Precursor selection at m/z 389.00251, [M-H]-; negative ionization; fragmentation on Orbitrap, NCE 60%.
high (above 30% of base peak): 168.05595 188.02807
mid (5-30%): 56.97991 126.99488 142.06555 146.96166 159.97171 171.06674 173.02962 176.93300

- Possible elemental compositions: C10H15Cl2F3O8 (+0.5 ppm), C17H12Cl2N4OS (-2.8 ppm), C13H7N6O7P (-4.1 ppm); 115 CHNOPSFCl formulas within 5 ppm
- Molecular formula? C17H12Cl2N4OS
- Which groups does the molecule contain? amide; thioether; benzene ring; pyridine; aryl chloride
- Structure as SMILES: c1(SCC(=O)Nc2cc(Cl)ccc2Cl)ccc(-c2cccnc2)nn1
